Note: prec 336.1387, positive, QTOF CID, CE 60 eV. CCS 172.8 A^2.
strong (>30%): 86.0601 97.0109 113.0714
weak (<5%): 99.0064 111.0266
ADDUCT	[M+H]+
FORMULA	C16H21N3O3S
SMILES	CC(C)c1nnc(C2COCCN2C(=O)CCc2cccs2)o1
